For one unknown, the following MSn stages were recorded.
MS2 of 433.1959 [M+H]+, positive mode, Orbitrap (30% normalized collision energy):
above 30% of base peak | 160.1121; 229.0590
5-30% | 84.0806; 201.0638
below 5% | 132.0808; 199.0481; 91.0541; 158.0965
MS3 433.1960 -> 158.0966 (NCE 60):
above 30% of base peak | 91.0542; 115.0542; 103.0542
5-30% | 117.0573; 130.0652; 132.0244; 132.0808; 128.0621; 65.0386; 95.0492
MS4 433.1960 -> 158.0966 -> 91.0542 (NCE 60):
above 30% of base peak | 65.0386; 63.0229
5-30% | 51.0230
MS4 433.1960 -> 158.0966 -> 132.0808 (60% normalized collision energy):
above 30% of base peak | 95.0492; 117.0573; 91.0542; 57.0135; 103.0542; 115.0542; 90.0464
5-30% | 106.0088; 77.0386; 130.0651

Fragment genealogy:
C21H24F3N6O+ -(C10H12F3N5O)-> C11H12N+ -(C4H5N)-> C7H7+
C21H24F3N6O+ -(C10H12F3N5O)-> C11H12N+ -(C2H2)-> C9H10N+
{"formula": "C21H23F3N6O", "smiles": "COc1ccc(-n2nnnc2C(F)(F)F)cc1CNC1CCCNC1c1ccccc1", "name": "Vofopitant"}
